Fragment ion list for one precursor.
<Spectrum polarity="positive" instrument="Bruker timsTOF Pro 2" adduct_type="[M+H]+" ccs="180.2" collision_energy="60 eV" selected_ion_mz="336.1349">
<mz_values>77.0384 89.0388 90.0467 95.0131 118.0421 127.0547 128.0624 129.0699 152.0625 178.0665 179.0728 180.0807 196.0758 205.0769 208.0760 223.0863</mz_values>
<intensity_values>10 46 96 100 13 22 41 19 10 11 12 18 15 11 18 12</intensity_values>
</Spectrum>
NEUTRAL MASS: 335.1270
FORMULA: C19H17N3O3
SMILES: NCc1cccc(C(=O)Nc2ccc(NC(=O)c3ccco3)cc2)c1
